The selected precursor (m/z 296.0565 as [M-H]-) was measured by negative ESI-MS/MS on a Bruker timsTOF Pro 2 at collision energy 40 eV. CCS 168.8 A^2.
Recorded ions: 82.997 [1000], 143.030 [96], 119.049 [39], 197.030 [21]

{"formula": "C14H13F2NO2S", "smiles": "O(c1ccc(C(C)NC(=O)c2ccsc2)cc1)C(F)F"}
